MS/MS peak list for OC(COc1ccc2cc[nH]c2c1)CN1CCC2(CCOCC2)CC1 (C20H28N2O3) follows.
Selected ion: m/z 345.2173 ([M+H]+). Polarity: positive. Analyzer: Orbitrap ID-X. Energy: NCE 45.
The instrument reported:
mz	Intensity	annotation
345.2166	106	C20H29N2O3+
212.1644	372	C12H22NO2+
196.1694	83	C12H22NO+
194.1538	122	C12H20NO+
182.1539	70	C11H20NO+
172.0756	175	C11H10NO+
168.1381	1000	C10H18NO+
156.1381	23	C9H18NO+
154.1224	280	C9H16NO+
146.0598	198	C9H8NO+
144.0806	86	C10H10N+
96.0806	52	C6H10N+
